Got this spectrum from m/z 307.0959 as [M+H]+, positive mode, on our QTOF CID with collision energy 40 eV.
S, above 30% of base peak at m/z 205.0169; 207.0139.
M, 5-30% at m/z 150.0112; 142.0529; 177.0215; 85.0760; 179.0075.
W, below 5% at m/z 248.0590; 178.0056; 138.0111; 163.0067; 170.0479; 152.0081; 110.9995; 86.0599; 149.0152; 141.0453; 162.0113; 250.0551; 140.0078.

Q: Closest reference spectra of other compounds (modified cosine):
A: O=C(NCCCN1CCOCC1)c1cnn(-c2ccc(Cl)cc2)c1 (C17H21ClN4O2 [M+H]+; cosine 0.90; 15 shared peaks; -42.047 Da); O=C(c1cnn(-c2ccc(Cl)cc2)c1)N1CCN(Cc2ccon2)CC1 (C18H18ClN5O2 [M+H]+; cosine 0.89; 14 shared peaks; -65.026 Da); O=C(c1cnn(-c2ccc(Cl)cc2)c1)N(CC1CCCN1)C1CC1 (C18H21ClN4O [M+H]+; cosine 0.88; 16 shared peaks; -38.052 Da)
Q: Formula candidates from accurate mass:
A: C14H15ClN4O2 (+0.9 ppm), C9H15ClF4N4O (+5.1 ppm), C7H11F5N6O2 (+7.4 ppm); 66 CHNOPSFCl formulas within 10 ppm
Q: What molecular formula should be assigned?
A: C14H15ClN4O2
Q: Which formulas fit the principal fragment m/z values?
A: 248.0590 C12H11ClN3O+, 205.0169 C10H6ClN2O+, 177.0215 C9H6ClN2+, 142.0529 C9H6N2+, 85.0760 C4H9N2+
Q: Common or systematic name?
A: N-(2-{[1-(4-chlorophenyl)-1H-pyrazol-4-yl]formamido}ethyl)acetamide
Q: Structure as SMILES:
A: CC(=O)NCCNC(=O)c1cnn(-c2ccc(Cl)cc2)c1
